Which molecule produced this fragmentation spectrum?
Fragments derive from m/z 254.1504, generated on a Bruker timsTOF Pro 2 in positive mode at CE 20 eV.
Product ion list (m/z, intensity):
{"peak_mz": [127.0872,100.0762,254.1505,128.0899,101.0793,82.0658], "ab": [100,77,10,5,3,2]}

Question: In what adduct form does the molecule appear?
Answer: [M+H]+
Question: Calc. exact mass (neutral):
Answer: 253.1426
Question: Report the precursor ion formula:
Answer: C12H20N3O3+
Question: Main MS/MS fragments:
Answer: 127.0872 C6H11N2O+; 100.0762 C5H10NO+
Question: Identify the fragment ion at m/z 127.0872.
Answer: C6H11N2O+
Question: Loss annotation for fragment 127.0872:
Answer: C6H9NO2
Question: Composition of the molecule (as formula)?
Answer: C12H19N3O3
Question: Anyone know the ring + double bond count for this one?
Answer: 5
Question: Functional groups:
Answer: amide; secondary amine; morpholine
Question: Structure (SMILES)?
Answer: Cc1cc(CN(C)C(=O)C2NCCOC2C)no1
Question: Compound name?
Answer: (2R,3S)-N,2-dimethyl-N-[(5-methyl-1,2-oxazol-3-yl)methyl]morpholine-3-carboxamide
